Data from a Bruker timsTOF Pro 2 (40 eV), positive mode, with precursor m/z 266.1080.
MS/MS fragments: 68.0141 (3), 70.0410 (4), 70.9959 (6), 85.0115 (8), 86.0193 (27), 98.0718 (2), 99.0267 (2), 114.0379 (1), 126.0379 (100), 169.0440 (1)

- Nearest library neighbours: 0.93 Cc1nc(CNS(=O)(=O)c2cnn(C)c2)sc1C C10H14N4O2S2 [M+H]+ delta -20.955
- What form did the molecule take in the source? [M+H]+
- Elemental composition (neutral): C11H15N5OS
- Determine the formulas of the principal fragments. 126.0379 C6H8NS+; 70.0410 C2H4N3+
- Best-matching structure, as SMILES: CCn1nncc1C(=O)NCc1nc(C)c(C)s1
